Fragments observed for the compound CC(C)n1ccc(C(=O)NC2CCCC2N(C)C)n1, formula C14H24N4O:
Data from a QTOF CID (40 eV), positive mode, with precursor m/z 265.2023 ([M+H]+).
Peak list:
peaks = [(220.1455, 0.05), (137.0715, 1.00), (136.0872, 0.02), (112.1124, 0.06), (95.0242, 0.75), (94.0401, 0.03), (67.0543, 0.03)]
Collision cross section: 167.2
